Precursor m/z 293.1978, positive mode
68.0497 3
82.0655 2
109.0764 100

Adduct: [M+H]+
Candidate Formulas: C15H24N4O2 (+2.0 ppm), C13H29N2O3P (-3.6 ppm), C15H32OS2 (+3.6 ppm), C10H25ClN8 (+5.0 ppm), C12H28N4O2S (-9.5 ppm); 10 CHNOPSFCl formulas within 10 ppm
Formula: C15H24N4O2
Fragments: 109.0764 C6H9N2+; 68.0497 C4H6N+
Rdbe: 6
Groups: amide; tertiary amine; piperazine; pyrazole
Smiles: Cc1nn(C)cc1CN1CCN(C(=O)C2CCCO2)CC1
Instrument: Bruker timsTOF Pro 2
Collision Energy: 60 eV
Ccs: 173.2
